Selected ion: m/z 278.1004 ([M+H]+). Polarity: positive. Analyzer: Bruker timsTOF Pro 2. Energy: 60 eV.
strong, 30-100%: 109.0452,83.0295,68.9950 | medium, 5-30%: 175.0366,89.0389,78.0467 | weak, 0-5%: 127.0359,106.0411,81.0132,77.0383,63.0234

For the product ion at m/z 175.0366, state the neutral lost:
C4H9NO2
Neutral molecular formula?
C12H14F3NO3
Best-matching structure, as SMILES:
CC(C(=O)O)N(C)Cc1cccc(OC(F)(F)F)c1
